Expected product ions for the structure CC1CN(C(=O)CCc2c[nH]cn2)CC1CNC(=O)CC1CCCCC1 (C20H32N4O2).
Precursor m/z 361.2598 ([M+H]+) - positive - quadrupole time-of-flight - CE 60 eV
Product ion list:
{"peak_list": [[68.050, 3, "C4H6N+"], [69.070, 4, "C5H9+"], [81.045, 100, "C4H5N2+"], [95.060, 45, "C5H7N2+"], [97.101, 7, "C7H13+"], [98.097, 23, "C6H12N+"], [115.123, 12, "C6H15N2+"], [123.056, 37, "C6H7N2O+"]]}
Collision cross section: 194.6
